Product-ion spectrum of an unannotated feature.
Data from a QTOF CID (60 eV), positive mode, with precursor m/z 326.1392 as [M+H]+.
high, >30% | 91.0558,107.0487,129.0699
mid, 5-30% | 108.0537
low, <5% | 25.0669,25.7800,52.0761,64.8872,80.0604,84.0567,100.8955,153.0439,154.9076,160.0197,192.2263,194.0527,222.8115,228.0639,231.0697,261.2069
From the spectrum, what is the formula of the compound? C19H19NO4. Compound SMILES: O=C(O)c1ccc(CNC(=O)C2CCOC2c2ccccc2)cc1.
